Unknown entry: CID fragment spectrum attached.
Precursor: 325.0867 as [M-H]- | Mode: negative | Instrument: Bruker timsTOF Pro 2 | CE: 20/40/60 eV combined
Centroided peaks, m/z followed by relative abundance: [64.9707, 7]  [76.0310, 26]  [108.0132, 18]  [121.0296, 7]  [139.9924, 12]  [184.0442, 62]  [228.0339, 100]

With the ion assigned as [M-H]-, the free molecule has mass 325.0867 + 1.0073 = 326.0940.
Candidate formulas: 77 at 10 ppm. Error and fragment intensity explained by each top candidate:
C14H18N2O5S +1.0 ppm, 100%
C12H20F2N2O2S2 +1.7 ppm, 100%
C11H19FN2O6S -2.5 ppm, 100%
C9H19ClN6O3S +3.6 ppm, 100%
Coverage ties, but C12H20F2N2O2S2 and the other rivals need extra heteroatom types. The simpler C14H18N2O5S is right (+1.0 ppm; RDBE 7).
Formulas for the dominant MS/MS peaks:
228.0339 C9H10NO4S-, loss of C5H7NO
184.0442 C8H10NO2S-, loss of C6H7NO3
139.9924 C6H4O2S-, loss of C8H13N2O3
121.0296 C7H5O2-, loss of C7H12N2O3S
108.0132 C2H6NO2S-, loss of C12H11NO3
76.0310 C6H4-, loss of C8H13N2O5S
64.9707 HO2S-, loss of C14H16N2O3
Each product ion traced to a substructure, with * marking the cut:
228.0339 *OC(=O)c1ccc(S(=O)(=O)N(C)C)cc1
184.0442 *c1ccc(S(=O)(=O)N(C)C)cc1
139.9924 *c1ccc(S(*)(=O)=O)cc1
121.0296 *OC(=O)c1ccc(*)cc1
Spectrum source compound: O=C(COC(=O)c1ccc(S(=O)(=O)N(C)C)cc1)NCC=C, C14H18N2O5S.
